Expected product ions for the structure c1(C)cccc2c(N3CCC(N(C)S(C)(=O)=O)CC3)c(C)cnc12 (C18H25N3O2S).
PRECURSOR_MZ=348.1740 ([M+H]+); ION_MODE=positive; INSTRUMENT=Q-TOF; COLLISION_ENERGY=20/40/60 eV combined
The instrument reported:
strong (>30%): 211.1238 [C14H15N2+] 348.1746 [C18H26N3O2S+]
medium (5-30%): 157.0893 [C11H11N+] 171.1030 183.0936 184.1041 185.1089 [C12H13N2+] 196.1040 197.1078 [C13H13N2+] 199.1237 [C13H15N2+] 254.1654 [C16H20N3+] 268.1814 [C17H22N3+]
weak (<5%): 170.0890 172.1047 182.0898 240.1507 [C15H18N3+]
